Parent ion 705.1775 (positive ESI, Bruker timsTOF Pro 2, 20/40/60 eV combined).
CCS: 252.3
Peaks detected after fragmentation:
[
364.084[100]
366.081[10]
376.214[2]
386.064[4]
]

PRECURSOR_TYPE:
[2M+Na]+
Theoretical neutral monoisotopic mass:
341.0933
Determine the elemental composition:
C15H19NO6S
Precursor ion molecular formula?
C30H38N2NaO12S2+
IHD?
7
